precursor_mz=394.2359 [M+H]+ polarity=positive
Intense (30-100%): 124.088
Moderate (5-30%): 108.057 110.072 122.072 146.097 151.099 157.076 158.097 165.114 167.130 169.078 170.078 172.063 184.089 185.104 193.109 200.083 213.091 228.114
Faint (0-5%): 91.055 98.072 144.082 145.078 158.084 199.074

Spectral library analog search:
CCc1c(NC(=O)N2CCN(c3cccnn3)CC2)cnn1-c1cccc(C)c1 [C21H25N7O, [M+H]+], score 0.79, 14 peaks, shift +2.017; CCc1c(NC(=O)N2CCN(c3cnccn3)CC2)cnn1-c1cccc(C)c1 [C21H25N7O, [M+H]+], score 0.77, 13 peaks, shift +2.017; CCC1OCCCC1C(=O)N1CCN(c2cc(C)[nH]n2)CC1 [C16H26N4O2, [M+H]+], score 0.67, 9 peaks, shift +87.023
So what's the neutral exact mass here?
393.2277
Formula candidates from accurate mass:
C23H30F3NO (+1.7 ppm), C21H27N7O (+2.3 ppm), C15H32ClN7O3 (+7.9 ppm); 43 CHNOPSFCl formulas within 10 ppm
What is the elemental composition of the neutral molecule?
C21H27N7O
Name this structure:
N-[5-ethyl-1-(3-methylphenyl)-1H-pyrazol-4-yl]-4-(5-methyl-1H-pyrazol-3-yl)piperazine-1-carboxamide
Proposed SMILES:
CCc1c(NC(=O)N2CCN(c3cc(C)[nH]n3)CC2)cnn1-c1cccc(C)c1
MS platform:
Bruker timsTOF Pro 2
CE:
60 eV
CCS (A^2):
203.9
